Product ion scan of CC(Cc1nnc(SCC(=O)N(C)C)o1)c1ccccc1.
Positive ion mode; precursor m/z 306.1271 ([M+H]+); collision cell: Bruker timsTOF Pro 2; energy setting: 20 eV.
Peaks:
{"peakList": [[72.0443, 5], [76.0213, 3], [86.0600, 3], [90.0371, 3], [105.0700, 100], [116.0504, 5], [117.0703, 3], [118.0323, 26], [144.0811, 13], [145.1022, 6], [161.0386, 4], [173.1080, 9], [187.0879, 2], [189.1025, 11], [201.1027, 14], [233.0750, 5], [261.0696, 64], [263.0671, 4], [306.1272, 30]]}
CCS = 170.2
